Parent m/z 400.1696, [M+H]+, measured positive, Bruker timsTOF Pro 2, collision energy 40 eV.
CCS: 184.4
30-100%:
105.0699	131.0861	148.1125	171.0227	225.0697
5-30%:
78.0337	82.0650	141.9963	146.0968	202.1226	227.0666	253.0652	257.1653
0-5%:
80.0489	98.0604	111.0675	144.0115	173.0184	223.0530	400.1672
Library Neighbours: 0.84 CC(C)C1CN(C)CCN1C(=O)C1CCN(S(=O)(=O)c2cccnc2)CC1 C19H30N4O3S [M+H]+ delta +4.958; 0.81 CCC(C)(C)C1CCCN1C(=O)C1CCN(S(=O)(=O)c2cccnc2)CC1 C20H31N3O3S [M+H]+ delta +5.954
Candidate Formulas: C14H25N9OS2 (-0.1 ppm), C21H25N3O3S (+1.7 ppm), C15H28Cl2FN5O2 (+4.8 ppm), C21H25F4NS (-5.2 ppm), C16H29ClF2N3O2P (-7.7 ppm); 107 CHNOPSFCl formulas within 10 ppm
Formula: C21H25N3O3S
Precursor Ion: C21H26N3O3S+
Fragments: 148.1125 C10H14N+; 131.0861 C10H11+; 105.0699 C8H9+
Smiles: O=C(C1CCN(S(=O)(=O)c2cccnc2)CC1)N1CCCc2ccccc2C1
Name: 2-[1-(pyridine-3-sulfonyl)piperidine-4-carbonyl]-2,3,4,5-tetrahydro-1H-2-benzazepine
